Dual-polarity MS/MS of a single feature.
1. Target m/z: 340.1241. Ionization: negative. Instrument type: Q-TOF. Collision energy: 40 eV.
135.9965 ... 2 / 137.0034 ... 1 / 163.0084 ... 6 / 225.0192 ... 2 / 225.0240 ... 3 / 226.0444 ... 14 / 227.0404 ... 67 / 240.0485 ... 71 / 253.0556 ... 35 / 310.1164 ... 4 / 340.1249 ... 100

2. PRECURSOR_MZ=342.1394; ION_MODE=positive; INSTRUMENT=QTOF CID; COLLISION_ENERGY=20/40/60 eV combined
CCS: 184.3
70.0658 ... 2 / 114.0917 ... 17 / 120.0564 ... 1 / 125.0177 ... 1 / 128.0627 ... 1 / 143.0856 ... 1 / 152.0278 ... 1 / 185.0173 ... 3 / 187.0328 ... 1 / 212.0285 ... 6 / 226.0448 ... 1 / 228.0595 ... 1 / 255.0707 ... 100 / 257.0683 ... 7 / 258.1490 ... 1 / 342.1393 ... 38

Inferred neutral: 341.1314 from 340.1241 as [M-H]-; 341.1321 from 342.1394 as [M+H]+
Question: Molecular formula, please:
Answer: C17H19N5OS
Question: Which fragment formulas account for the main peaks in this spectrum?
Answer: from the [M+H]+ precursor, 255.0707 C13H11N4S+, 212.0285 C11H6N3S+, 114.0917 C6H12NO+
Question: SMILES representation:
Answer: c1ccc(-c2nsc3c(NCCN4CCOCC4)ncnc23)cc1
